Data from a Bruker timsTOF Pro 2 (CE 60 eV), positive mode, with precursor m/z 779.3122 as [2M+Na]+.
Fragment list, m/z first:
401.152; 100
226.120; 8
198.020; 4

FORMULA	C19H26N2O4S
PRECURSOR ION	C38H52N4NaO8S2+
GROUPS	sulfone, urea, benzene ring, piperidine
SMILES	O=C(NCCC1CS(=O)(=O)C1)N1CCCC2OC(c3ccccc3)CC21
